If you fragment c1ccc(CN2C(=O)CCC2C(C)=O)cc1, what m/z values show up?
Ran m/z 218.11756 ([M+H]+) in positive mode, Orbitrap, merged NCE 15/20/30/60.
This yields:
Abundant (>30%): 91.05397 [C7H7+]
Less abundant (5-30%): 65.03840 [C5H5+] / 140.07056 [C7H10NO2+] / 218.11786 [C13H16NO2+]
